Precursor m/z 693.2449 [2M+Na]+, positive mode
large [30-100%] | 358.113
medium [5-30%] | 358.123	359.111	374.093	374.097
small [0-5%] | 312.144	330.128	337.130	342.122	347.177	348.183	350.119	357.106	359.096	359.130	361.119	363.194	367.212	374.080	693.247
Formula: C19H17N3O3
Precursor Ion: C38H34N6NaO6+
Fragments: 342.122 C19H17N3NaO2+
Instrument: Bruker timsTOF Pro 2
Collision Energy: 20 eV
Ccs: 256.1
